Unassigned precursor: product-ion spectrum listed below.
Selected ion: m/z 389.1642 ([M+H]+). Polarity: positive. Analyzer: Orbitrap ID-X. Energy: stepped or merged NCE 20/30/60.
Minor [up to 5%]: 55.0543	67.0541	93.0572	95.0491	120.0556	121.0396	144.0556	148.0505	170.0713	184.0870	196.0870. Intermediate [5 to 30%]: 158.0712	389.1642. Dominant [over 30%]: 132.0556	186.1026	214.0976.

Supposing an [M+H]+ ion, M works out to 389.1642 - 1.0073 = 388.1569 Da.
5 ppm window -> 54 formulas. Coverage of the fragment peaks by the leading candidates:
C19H24N4O3S 0.0 ppm, 100%
C17H18F2N8O -0.6 ppm, 100%
C19H22ClFN6 -2.4 ppm, 99%
C14H19F3N8O2 -3.6 ppm, 98%
No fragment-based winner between C19H24N4O3S and C17H18F2N8O; C19H24N4O3S is assigned (0.0 ppm, RDBE 10).
MS2 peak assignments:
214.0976 C12H12N3O+, loss of C7H13NO2S
196.0870 C12H10N3+, loss of C7H15NO3S
186.1026 C11H12N3+, loss of C8H13NO3S
184.0870 C11H10N3+, loss of C8H15NO3S
158.0712 C9H8N3+, loss of C10H17NO3S
132.0556 C7H6N3+, loss of C12H19NO3S
67.0541 C5H7+, loss of C14H18N4O3S
ID: N#Cc1ccc(N2CCC(C(=O)N(C3CC3)C3CCS(=O)(=O)C3)CC2)nc1  FORMULA: C19H24N4O3S
